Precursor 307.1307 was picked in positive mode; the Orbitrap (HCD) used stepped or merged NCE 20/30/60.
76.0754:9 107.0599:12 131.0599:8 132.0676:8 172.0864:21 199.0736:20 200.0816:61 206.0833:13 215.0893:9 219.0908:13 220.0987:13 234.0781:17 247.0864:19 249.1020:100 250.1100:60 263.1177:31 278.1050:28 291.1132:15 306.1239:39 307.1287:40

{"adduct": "[M]+", "formula": "C18H17N3O2", "class": "Benzodiazepines", "smiles": "N1c2ccccc2NC2=C(C(=O)NC2)C1c1ccc(OC)cc1"}
